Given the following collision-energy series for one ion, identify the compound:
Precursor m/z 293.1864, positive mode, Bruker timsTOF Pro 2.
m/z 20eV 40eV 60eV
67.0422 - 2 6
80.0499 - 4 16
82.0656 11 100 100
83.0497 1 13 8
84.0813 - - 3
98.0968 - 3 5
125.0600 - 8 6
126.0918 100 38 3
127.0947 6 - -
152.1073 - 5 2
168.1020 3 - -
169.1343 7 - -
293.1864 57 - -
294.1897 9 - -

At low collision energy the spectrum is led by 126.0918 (C7H12NO+); at high energy, 82.0656 (C5H8N+) takes over.
1. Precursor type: [M+H]+
2. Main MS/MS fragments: 126.0918 C7H12NO+; 83.0497 C5H7O+; 82.0656 C5H8N+; 80.0499 C5H6N+
3. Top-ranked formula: C16H24N2O3
4. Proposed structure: COc1cccc(OCCNC(=O)CC2CCNCC2)c1
